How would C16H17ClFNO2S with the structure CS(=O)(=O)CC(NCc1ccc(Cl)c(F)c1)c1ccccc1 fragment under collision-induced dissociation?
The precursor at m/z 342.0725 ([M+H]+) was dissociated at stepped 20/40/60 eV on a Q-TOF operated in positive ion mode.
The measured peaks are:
strong (>30%): 104.062 [C8H8+] 183.048 [C9H11O2S+]
medium (5-30%): 143.006 [C7H5ClF+] 103.055 [C8H7+] 78.046 [C6H6+] 91.055 [C7H7+] 342.073 [C16H18ClFNO2S+] 120.057 121.065
CCS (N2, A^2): 177.7
